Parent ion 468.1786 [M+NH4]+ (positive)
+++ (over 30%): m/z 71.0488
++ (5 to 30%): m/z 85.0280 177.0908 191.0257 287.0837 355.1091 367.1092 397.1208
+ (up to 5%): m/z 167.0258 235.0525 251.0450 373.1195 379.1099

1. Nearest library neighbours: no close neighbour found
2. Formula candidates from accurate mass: C23H27ClO7 (+0.5 ppm), C17H19F5N6O3 (+2.0 ppm), C21H24ClFN4O4 (-5.0 ppm); 139 CHNOPSFCl formulas within 5 ppm
3. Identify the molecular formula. C23H27ClO7
4. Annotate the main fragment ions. 367.1092 C22H20ClO3+, 355.1091 C21H20ClO3+, 191.0257 C11H8ClO+, 177.0908 C11H13O2+, 71.0488 C4H7O+
5. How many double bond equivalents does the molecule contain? 10
6. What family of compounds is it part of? Organic oxygen compounds > Organooxygen compounds > Carbohydrates and carbohydrate conjugates
7. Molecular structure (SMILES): OCC1OC(c2ccc(Cl)c(Cc3ccc(OC4CCOC4)cc3)c2)C(O)C(O)C1O
8. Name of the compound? Empagliflozin
9. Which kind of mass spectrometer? Orbitrap ID-X
10. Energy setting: NCE 20%
